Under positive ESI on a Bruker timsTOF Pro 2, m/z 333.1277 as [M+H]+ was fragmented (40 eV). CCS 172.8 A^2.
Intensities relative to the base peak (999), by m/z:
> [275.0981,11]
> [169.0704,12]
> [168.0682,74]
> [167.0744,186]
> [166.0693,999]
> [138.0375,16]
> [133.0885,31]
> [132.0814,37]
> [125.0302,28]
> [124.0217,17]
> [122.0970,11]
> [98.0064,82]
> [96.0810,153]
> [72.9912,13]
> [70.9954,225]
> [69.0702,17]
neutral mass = 332.1195
precursor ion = C17H21N2O3S+
formula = C17H20N2O3S
smiles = NC(=O)COc1ccc(OCc2csc(C3CCCC3)n2)cc1
